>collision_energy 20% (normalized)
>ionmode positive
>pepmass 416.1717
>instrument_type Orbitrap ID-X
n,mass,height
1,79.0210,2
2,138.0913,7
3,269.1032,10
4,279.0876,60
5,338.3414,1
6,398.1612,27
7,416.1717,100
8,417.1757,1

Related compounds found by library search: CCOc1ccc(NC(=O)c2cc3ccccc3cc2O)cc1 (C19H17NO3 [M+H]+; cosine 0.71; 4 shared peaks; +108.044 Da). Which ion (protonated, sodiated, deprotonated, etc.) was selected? [M+H]+. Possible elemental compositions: C23H21N5O3 (0.0 ppm), C16H31Cl2N3O5 (+0.8 ppm), C20H27F2NO4S (+3.7 ppm), C14H27ClF5N3O3 (-4.1 ppm), C16H26FN7OS2 (+4.8 ppm); 63 CHNOPSFCl formulas within 5 ppm. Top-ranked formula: C23H21N5O3. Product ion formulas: 398.1612 C23H20N5O2+; 279.0876 C15H11N4O2+; 269.1032 C14H13N4O2+; 138.0913 C8H12NO+. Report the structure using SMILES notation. CCOc1ccc(NC(=O)Cc2nnc3ccc(C(=O)Nc4ccccc4)cn23)cc1. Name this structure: 3-{[(4-ETHOXYPHENYL)CARBAMOYL]METHYL}-N-PHENYL-[1,2,4]TRIAZOLO[4,3-A]PYRIDINE-6-CARBOXAMIDE.
